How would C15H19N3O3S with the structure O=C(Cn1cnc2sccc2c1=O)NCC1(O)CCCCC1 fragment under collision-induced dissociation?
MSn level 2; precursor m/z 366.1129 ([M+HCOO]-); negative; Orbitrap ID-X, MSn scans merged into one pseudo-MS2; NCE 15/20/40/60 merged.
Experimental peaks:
mass=41.998;height=28
mass=44.998;height=10
mass=82.996;height=4
mass=150.997;height=36
mass=154.087;height=18
mass=165.013;height=63
mass=320.107;height=100
